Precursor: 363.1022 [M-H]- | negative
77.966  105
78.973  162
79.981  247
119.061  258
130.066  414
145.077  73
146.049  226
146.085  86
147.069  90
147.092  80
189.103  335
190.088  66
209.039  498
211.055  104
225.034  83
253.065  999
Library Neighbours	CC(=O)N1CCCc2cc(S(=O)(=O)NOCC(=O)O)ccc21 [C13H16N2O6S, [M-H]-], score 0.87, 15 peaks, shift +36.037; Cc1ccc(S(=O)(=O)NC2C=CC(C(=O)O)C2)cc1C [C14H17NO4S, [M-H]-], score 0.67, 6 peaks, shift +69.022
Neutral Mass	364.1093
Candidate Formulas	C17H20N2O5S (+0.5 ppm), C16H18FN4O3P (-1.6 ppm), C18H13FN6O2 (+3.0 ppm), C13H14ClFN10 (+5.3 ppm); 122 CHNOPSFCl formulas within 10 ppm
Formula	C17H20N2O5S
Rdbe	9
Smiles	C1=CC(NS(=O)(=O)c2ccc3c(c2)CCCN3C(C)=O)CC1C(=O)O
Instrument	Bruker timsTOF Pro 2
Collision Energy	60 eV
Ccs	180.0
